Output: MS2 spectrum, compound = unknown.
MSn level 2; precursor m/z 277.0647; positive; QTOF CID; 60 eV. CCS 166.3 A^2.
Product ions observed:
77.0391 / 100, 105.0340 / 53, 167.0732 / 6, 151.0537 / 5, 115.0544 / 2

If [M+H]+ is correct, the neutral compound is 277.0647 - 1.0073 = 276.0574 Da.
At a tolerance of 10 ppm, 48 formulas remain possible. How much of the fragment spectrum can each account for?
C13H10ClFN4 -1.4 ppm, 100%
C13H12N2O3S +2.0 ppm, 100%
C8H7F3N6O2 -3.0 ppm, 100%
C11H17O4PS -4.0 ppm, 100%
C11H14FO5P +4.1 ppm, 100%
The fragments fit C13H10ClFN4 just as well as C13H12N2O3S, but the true formula is C13H12N2O3S (+2.0 ppm, RDBE 9).
What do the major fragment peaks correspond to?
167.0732 C12H9N+, loss of CH4NO3S
105.0340 C7H5O+, loss of C6H8N2O2S; benzoyl
77.0391 C6H5+, loss of C7H8N2O3S; phenyl
Identified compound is N-(3-sulfamoylphenyl)benzamide; C13H12N2O3S; NS(=O)(=O)c1cccc(NC(=O)c2ccccc2)c1
